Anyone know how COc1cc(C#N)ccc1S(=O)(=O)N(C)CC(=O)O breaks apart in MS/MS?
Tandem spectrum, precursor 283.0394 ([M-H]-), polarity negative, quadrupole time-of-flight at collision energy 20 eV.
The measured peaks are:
102.0355	79
118.0294	5
132.0455	85
148.0401	8
181.9916	12
196.0073	100
225.0330	6
283.0390	12
CCS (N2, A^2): 157.0
